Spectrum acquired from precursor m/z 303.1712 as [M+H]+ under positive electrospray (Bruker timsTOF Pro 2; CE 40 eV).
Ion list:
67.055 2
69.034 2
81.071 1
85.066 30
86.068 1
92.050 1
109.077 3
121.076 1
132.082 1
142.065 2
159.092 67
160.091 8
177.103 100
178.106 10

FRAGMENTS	177.103 C10H13N2O+; 159.092 C10H11N2+; 85.066 C5H9O+
FORMULA	C17H22N2O3
SMILES	C1CCCOC1CC(=O)Nc1ccccc1N1CCCC1=O
